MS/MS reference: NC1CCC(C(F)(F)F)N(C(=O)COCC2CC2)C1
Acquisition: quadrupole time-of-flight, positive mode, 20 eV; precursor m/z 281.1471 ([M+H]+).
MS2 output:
less abundant: 181.0947 [C7H12F3N2+], 264.1204 [C12H17F3NO2+]
abundant: 152.0685 [C6H9F3N+], 166.0839 [C7H11F3N+], 210.0739 [C8H11F3NO2+], 227.1000 [C8H14F3N2O2+], 236.1267 [C11H17F3NO+], 281.1468 [C12H20F3N2O2+]
Ion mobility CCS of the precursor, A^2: 157.0
